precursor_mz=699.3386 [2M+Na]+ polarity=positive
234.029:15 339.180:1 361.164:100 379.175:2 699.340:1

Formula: C19H22N4O2
Fragments: 361.164 C19H22N4NaO2+; 234.029 C13H4N3O2+
Smiles: c1(=O)nc2c(C(=O)N3CC(C)CCCC3C)c[nH]n2c2ccccc12
Name: 3-(2,6-dimethylazepane-1-carbonyl)-1H,5H-pyrazolo[1,5-a]quinazolin-5-one
Instrument: Bruker timsTOF Pro 2
Collision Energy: stepped 20/40/60 eV
Ccs: 263.1
